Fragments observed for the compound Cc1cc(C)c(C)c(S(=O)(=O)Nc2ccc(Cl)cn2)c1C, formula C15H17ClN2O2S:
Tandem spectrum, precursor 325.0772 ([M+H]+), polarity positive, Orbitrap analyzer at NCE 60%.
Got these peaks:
m/e RA label
134.1087 0.25 C10H14+
133.1008 1.00 C10H13+
131.0852 0.08 C10H11+
128.0132 0.38
127.0054 0.13 C5H4ClN2+
119.0852 0.55 C9H11+
118.0773 0.06 C9H10+
105.0695 0.47
101.0023 0.13
93.0695 0.05
92.0365 0.05 C5H4N2+
91.0539 0.14
